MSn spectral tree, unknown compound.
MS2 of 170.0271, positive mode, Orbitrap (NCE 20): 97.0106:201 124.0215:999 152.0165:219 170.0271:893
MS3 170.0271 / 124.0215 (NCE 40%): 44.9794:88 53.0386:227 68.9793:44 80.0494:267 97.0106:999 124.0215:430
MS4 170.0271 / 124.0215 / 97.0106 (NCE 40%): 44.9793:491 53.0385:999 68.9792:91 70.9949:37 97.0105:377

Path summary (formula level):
C7H8NO2S+, minus CH2O2 gives C6H6NS+, minus CHN gives C5H5S+
Precursor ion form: [M+H]+
Which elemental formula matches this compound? C7H7NO2S
Give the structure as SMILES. O=C(O)c1ncsc1C1CC1
